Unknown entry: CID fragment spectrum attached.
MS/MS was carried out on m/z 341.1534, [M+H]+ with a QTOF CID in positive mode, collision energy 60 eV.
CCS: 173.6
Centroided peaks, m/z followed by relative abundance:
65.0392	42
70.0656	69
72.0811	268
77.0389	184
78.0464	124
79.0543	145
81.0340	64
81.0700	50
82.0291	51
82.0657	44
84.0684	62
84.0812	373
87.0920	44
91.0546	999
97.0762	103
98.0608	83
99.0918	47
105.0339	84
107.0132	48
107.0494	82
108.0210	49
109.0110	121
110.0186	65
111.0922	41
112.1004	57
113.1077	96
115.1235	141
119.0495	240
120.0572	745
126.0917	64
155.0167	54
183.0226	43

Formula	C16H24N2O4S
Name	1-(4-ethylpiperazin-1-yl)-2-(4-methanesulfonylphenoxy)propan-1-one
Smiles	CCN1CCN(C(=O)C(C)Oc2ccc(S(C)(=O)=O)cc2)CC1
